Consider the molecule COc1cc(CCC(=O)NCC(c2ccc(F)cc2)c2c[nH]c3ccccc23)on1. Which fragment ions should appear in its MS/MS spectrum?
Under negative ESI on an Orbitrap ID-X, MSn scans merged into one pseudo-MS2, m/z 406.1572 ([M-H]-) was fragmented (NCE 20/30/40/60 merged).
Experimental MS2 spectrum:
238.066, 100
406.155, 74
169.061, 37
223.079, 29
41.998, 23
95.030, 23
110.024, 19
210.071, 18
224.087, 16
137.035, 11
82.029, 10
96.009, 8
66.034, 8
94.029, 7
132.044, 6
144.045, 6
